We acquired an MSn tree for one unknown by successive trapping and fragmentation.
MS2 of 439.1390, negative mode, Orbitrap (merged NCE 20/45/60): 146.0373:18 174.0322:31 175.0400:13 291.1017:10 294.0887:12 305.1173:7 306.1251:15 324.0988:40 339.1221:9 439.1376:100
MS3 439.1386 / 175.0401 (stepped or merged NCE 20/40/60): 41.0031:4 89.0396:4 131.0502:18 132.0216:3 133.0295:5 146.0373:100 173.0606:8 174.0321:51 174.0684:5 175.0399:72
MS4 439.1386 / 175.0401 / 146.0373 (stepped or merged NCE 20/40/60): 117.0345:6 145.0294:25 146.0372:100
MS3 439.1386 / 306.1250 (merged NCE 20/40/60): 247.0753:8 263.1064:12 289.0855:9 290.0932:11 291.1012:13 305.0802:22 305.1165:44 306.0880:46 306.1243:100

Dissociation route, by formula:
C24H23O8-, minus C14H16O5 gives C10H7O3-, minus CHO gives C9H6O2-
C24H23O8-, minus C4H5O5 gives C20H18O3-
Ion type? [M-H]-. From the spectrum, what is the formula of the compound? C24H24O8. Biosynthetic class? Polyketides / Aromatic polyketides / Depsidones. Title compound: Auranticin A. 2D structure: CC=C(C)c1cc(OC)c(C)c2c1Oc1c(CO)c(O)cc(C(C)=CC(=O)O)c1C(=O)O2.
